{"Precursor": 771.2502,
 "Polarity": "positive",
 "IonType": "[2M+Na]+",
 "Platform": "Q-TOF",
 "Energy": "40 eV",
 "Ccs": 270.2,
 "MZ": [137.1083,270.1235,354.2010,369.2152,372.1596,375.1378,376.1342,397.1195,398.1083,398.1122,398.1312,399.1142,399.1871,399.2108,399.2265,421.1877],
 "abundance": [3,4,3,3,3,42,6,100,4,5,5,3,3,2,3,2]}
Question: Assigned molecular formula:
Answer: C17H16F2N6O2
Question: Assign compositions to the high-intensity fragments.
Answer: 397.1195 C17H16F2N6NaO2+
Question: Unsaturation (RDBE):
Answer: 12
Question: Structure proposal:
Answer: O=C(CCc1nc(-c2nnc[nH]2)no1)N1CCC(c2c(F)cccc2F)C1
